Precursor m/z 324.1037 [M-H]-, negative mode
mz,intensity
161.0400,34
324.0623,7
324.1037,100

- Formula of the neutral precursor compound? C19H16FNO3
- What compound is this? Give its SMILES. O=C(O)c1ccc(CNCc2ccc(-c3ccccc3F)o2)cc1
- Which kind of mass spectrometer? Orbitrap ID-X
- Energy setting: 20% (normalized)
